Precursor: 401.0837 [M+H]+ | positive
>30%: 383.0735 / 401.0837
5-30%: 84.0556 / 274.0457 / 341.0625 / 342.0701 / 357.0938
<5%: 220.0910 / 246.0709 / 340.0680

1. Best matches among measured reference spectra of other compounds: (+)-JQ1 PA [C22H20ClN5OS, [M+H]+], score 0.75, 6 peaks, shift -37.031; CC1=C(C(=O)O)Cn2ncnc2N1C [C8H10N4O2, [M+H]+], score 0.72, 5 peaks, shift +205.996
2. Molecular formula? C19H17ClN4O2S
3. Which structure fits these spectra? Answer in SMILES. Cc1sc2c(c1C)C(c1ccc(Cl)cc1)=NC(CC(=O)O)c1nnc(C)n1-2
4. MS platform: Orbitrap ID-X
5. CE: 20% (normalized)
